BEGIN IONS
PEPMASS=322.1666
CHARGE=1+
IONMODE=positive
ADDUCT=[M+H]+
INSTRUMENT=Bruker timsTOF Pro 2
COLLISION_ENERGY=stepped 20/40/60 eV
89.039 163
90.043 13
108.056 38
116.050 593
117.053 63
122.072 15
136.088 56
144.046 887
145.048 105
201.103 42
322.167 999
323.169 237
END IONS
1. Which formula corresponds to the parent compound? C18H19N5O
2. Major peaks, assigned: 201.103 C12H13N2O+; 144.046 C9H6NO+; 136.088 C7H10N3+; 116.050 C8H6N+; 108.056 C5H6N3+; 89.039 C7H5+
3. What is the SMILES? N#CCc1cccc(C(=O)N2CCCN(c3cccnn3)CC2)c1
